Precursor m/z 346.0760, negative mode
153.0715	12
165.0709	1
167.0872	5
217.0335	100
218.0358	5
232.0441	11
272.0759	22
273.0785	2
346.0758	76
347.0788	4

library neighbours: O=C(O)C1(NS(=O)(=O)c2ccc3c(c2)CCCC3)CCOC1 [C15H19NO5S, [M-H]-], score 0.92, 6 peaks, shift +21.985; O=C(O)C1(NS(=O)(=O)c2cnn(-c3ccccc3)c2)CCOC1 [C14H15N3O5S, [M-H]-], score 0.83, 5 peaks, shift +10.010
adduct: [M-H]-
neutral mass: 347.0827
formula: C17H17NO5S
fragments: 272.0759 C15H14NO2S-; 232.0441 C12H10NO2S-; 217.0335 C12H9O2S-; 153.0715 C12H9-
name: 3-{[1,1'-biphenyl]-2-sulfonamido}oxolane-3-carboxylic acid
smiles: O=C(O)C1(NS(=O)(=O)c2ccccc2-c2ccccc2)CCOC1
instrument: Bruker timsTOF Pro 2
collision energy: 20 eV
ccs: 174.5
